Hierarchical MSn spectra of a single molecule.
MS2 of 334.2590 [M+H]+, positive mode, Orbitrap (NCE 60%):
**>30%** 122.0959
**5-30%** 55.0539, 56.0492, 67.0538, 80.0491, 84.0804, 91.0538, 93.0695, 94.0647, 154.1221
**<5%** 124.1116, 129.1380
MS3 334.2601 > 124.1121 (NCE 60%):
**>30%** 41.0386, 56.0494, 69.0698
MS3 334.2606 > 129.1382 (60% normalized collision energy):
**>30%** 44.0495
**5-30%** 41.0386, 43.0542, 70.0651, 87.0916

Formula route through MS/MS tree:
C18H32N5O+ -(C10H18N4O)-> C8H14N+
C18H32N5O+ -(C11H15N3O)-> C7H17N2+
- Identify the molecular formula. C18H31N5O
- Resolved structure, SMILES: c1c(CN2CCC(NC3CCOCC3)CC2)nnn1C1CCCC1
